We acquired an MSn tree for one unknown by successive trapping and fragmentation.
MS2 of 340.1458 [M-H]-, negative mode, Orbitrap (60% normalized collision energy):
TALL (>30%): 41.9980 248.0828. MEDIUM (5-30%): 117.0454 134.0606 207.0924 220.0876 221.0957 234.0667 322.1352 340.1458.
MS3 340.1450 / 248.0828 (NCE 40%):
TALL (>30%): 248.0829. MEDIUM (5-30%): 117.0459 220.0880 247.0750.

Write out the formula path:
C22H18N3O-, minus C7H8 gives C15H10N3O-
{"formula": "C22H19N3O", "smiles": "c1cccc(-c2nc3cc(C)ccn3c2NC(=O)c2cccc(C)c2)c1"}
